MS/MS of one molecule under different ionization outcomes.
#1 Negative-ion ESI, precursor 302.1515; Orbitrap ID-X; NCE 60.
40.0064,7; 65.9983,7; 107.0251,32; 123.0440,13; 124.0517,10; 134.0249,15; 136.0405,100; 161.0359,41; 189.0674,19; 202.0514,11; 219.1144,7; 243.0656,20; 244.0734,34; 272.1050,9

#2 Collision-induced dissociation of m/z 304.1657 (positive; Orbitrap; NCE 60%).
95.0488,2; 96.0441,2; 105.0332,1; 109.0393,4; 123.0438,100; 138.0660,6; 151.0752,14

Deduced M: 303.1588 from 302.1515 as [M-H]-, 303.1584 from 304.1657 as [M+H]+.
Question: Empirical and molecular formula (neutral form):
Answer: C16H21N3O3
Question: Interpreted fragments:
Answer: from the [M-H]- precursor, 244.0734 C12H10N3O3-; 243.0656 C12H9N3O3-; 124.0517 C5H6N3O-; 123.0440 C5H5N3O-; 107.0251 C5H3N2O-
Question: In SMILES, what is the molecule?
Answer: CCOc1ccc(CNc2nc(=O)cc(C)[nH]2)cc1OCC
